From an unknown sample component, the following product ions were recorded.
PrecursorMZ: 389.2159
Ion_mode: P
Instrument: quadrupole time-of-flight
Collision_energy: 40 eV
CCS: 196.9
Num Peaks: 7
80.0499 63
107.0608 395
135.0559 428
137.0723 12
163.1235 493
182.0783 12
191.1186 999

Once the [M+H]+ adduct is accounted for, M = 389.2159 - 1.0073 = 388.2086 Da.
Elemental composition C21H26F2N4O (+3.0 ppm, RDBE 10), picked from 70 formulas within 10 ppm.
How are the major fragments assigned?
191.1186 C11H15N2O+, loss of C10H12F2N2
163.1235 C10H15N2+, loss of C11H12F2N2O
135.0559 C7H7N2O+, loss of C14H20F2N2
107.0608 C6H7N2+, loss of C15H20F2N2O
80.0499 C5H6N+, loss of C16H21F2N3O
Explained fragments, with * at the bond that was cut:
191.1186 *C(=O)c1cnn(CC(C)C)c1C1CC1
163.1235 *c1cnn(CC(C)C)c1C1CC1
135.0559 *C(=O)c1cnn(*)c1C1CC1
107.0608 *c1cnn(*)c1C1CC1
Structure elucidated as CC(C)Cn1ncc(C(=O)NC2CCN(c3ccc(F)cc3F)C2)c1C1CC1; its formula is C21H26F2N4O.
